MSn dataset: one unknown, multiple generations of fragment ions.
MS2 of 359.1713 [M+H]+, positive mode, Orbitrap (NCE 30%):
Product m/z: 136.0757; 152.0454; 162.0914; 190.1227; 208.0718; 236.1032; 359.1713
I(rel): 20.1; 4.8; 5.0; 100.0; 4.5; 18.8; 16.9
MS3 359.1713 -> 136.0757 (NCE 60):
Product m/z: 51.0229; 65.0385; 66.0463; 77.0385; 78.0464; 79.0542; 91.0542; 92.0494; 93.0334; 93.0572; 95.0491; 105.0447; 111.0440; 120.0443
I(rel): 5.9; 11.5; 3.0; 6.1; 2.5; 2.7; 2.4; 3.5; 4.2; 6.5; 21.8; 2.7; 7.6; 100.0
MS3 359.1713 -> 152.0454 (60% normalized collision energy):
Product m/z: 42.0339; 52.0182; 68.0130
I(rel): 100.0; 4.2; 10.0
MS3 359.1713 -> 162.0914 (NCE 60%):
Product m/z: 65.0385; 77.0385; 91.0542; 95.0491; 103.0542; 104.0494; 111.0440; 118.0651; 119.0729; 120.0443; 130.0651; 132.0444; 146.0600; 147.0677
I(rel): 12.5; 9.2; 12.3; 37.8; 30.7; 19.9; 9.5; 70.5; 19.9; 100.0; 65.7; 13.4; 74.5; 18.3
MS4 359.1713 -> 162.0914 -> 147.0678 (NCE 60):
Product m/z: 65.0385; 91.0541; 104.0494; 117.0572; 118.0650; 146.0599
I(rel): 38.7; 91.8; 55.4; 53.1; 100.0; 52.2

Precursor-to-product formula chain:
C18H23N4O4+ -(C10H13N3O3)-> C8H10NO+
C18H23N4O4+ -(C12H17NO2)-> C6H6N3O2+
C18H23N4O4+ -(C8H11N3O3)-> C10H12NO+ -(CH3)-> C9H9NO+
1. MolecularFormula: C18H22N4O4
2. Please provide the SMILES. C1CC(NC(=O)c2cn(C)c(=O)[nH]c2=O)CCN1c1ccccc1OC
